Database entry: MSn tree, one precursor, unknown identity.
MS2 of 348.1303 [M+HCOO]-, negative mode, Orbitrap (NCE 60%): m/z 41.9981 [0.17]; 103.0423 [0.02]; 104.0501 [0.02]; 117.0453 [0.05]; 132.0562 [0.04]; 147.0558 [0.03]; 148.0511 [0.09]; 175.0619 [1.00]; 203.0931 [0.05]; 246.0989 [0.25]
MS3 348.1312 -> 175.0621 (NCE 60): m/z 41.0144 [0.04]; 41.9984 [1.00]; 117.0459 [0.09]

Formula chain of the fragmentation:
C15H18N5O5- -(C7H11NO4)-> C8H7N4O-
1. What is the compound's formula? C14H17N5O3
2. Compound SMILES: CCC(=O)NC(C)C(=O)Nc1cccc(-c2n[nH]c(=O)[nH]2)c1
